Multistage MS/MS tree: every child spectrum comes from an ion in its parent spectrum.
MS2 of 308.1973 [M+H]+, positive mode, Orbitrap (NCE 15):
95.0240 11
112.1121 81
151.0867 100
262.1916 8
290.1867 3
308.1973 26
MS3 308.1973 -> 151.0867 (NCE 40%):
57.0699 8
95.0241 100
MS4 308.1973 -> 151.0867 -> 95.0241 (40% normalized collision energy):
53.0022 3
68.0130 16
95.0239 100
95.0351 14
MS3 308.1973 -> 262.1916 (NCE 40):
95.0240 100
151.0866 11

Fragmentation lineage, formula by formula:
C16H26N3O3+ -(C8H15NO2)-> C8H11N2O+ -(C4H8)-> C4H3N2O+
C16H26N3O3+ -(CH2O2)-> C15H24N3O+
FORMULA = C16H25N3O3
SMILES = CC(C)(C)n1cc(C(=O)NC2(C(=O)O)CCCCCC2)cn1
